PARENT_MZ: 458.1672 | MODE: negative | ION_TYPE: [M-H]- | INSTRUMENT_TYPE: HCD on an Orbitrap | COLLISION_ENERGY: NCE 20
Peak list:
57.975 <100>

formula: C22H26FN5O3S
groups: amide; benzene ring; piperidine; aryl fluoride
smiles: CC1CCN(C(=O)C2CCCN(C(=O)c3nnc(C(=O)Nc4ccc(F)cc4)s3)C2)CC1
